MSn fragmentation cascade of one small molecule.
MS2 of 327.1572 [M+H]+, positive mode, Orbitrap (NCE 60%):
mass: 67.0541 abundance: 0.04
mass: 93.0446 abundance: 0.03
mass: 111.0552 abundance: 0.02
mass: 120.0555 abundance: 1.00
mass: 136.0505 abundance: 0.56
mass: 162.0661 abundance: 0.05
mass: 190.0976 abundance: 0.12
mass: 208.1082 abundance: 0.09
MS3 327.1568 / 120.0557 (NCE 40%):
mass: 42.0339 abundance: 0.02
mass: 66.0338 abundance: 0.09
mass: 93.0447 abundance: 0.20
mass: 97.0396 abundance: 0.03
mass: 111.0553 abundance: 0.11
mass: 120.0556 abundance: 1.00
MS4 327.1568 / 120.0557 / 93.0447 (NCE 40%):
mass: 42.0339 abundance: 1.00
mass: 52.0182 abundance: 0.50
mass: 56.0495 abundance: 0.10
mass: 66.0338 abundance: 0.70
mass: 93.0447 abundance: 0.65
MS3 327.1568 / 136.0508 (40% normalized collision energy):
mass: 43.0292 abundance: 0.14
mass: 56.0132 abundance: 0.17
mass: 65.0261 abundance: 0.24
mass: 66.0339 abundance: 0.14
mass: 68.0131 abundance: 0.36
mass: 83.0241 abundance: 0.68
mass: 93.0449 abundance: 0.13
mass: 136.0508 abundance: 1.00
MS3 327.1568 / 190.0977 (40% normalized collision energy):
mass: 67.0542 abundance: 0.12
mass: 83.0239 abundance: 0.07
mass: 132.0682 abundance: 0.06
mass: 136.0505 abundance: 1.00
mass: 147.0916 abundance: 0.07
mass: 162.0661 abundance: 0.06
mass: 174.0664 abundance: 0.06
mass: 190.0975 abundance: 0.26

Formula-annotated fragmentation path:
C16H19N6O2+, minus C10H13N3O2 gives C6H6N3+, minus CHN gives C5H5N2+
C16H19N6O2+, minus C10H13N3O gives C6H6N3O+
C16H19N6O2+, minus C6H7N3O gives C10H12N3O+
{"formula": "C16H18N6O2", "smiles": "O=C(Nc1cc(C2CCCOC2)nn1C)c1nccn2ccnc12"}
